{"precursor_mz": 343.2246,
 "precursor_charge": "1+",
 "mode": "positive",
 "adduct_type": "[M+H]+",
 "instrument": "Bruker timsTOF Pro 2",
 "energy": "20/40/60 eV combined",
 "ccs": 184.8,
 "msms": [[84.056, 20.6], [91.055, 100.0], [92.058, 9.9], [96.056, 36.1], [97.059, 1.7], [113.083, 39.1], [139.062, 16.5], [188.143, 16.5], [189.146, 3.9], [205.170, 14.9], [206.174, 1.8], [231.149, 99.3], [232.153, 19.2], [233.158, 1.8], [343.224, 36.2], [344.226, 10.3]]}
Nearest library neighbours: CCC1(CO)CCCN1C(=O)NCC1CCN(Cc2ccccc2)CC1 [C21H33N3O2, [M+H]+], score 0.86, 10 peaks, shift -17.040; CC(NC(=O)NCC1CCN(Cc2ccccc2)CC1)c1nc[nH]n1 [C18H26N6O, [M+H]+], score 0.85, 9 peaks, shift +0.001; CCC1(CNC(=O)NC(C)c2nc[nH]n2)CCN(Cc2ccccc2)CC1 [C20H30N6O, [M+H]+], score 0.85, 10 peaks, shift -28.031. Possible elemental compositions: C18H26N6O (+1.5 ppm), C15H32F2N2O2S (+6.0 ppm), C13H32FN4O3P (-6.7 ppm); 27 CHNOPSFCl formulas within 10 ppm. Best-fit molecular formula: C18H26N6O. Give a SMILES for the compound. CC1CN(Cc2ccccc2)CCC1NC(=O)NCc1ncnn1C. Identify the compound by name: 1-(1-benzyl-3-methylpiperidin-4-yl)-3-[(1-methyl-1H-1,2,4-triazol-5-yl)methyl]urea.
